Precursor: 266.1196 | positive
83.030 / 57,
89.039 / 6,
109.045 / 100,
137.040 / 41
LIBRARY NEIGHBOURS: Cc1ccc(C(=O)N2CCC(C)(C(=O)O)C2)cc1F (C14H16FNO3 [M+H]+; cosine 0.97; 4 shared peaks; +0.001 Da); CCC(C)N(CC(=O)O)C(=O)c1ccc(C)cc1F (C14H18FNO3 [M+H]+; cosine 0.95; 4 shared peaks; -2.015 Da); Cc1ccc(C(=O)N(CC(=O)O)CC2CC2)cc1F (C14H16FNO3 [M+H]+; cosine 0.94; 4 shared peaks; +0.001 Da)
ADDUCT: [M+H]+
NEUTRAL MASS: 265.1114
CANDIDATE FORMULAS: C9H20ClN5S (-1.8 ppm), C14H16FNO3 (+3.4 ppm), C14H19NO2S (-5.0 ppm), C10H15N7S (+5.1 ppm), C11H20FNO3S (-9.3 ppm); 16 CHNOPSFCl formulas within 10 ppm
FORMULA: C14H16FNO3
FRAGMENTS: 137.040 C8H6FO+; 109.045 C7H6F+; 89.039 C7H5+
NAME: 1-(2-fluoro-4-methylbenzoyl)-3-methylpyrrolidine-3-carboxylic acid
SMILES: Cc1ccc(C(=O)N2CCC(C)(C(=O)O)C2)c(F)c1
INSTRUMENT: Bruker timsTOF Pro 2
COLLISION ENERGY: 60 eV
